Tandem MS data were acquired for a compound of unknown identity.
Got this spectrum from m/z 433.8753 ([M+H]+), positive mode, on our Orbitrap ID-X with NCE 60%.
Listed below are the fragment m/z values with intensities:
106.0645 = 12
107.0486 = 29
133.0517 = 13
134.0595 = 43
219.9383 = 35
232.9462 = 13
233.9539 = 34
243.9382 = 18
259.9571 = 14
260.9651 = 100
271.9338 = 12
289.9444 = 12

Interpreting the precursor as [M+H]+ gives M = 433.8753 - 1.0073, i.e. 432.8680 Da.
Allowing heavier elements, C9H9I2NO3 fits at +1.9 ppm (RDBE 5).
The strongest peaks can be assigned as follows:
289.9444 C9H7IO3+, loss of H3IN
271.9338 C9H5IO2+, loss of H5INO
260.9651 C8H8INO+, loss of CH2IO2
259.9571 C8H7INO+, loss of CH3IO2
243.9382 C8H5IO+, loss of CH5INO2
233.9539 C7H7IO+, loss of C2H3INO2
232.9462 C7H6IO+, loss of C2H4INO2
219.9383 C6H5IO+, loss of C3H5INO2
133.0517 C8H7NO+, loss of CH3I2O2
Output: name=3,5-Diiodo-L-tyrosine; formula=C9H9I2NO3; smiles=NC(Cc1cc(I)c(O)c(I)c1)C(=O)O
Biosynthetic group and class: Amino acids and Peptides / Small peptides
